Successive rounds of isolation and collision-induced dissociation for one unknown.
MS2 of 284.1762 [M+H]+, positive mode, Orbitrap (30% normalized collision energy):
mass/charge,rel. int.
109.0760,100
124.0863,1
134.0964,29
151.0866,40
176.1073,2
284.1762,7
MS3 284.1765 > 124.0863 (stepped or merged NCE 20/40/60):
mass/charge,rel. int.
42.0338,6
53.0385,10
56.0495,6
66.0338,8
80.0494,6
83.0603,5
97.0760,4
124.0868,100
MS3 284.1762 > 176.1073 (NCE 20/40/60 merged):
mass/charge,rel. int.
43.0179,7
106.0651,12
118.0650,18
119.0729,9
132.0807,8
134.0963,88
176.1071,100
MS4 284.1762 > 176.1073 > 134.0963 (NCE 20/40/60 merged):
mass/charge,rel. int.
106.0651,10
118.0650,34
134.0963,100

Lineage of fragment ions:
C17H22N3O+ -(C11H12O)-> C6H10N3+
C17H22N3O+ -(C6H8N2)-> C11H14NO+ -(C2H2O)-> C9H12N+
formula: C17H21N3O
smiles: Cc1n[nH]c(C)c1CCC(=O)N1CC(C)c2ccccc21
